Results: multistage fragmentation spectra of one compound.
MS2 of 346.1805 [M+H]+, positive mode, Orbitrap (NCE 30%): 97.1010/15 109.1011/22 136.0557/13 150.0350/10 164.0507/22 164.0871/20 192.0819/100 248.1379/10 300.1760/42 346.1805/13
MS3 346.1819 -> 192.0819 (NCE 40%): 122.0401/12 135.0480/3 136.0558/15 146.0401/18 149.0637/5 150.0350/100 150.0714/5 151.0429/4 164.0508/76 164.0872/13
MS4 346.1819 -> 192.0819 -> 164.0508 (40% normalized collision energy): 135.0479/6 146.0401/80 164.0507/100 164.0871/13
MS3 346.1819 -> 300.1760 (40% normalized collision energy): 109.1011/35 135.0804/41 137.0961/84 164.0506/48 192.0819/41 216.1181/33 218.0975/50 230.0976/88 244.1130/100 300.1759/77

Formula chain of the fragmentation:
C20H25FNO3+ -(C9H14O2)-> C11H11FNO+ -(C2H4)-> C9H7FNO+
C20H25FNO3+ -(CH2O2)-> C19H23FNO+
1. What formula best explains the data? C20H24FNO3
2. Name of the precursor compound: 1-[(6-fluoro-2-methyl-3,4-dihydro-1(2H)-quinolinyl)carbonyl]-4,7,7-trimethyl-2-oxabicyclo[2.2.1]heptan-3-one
3. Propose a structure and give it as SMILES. CC1CCc2cc(F)ccc2N1C(=O)C12CCC(C)(C(=O)O1)C2(C)C
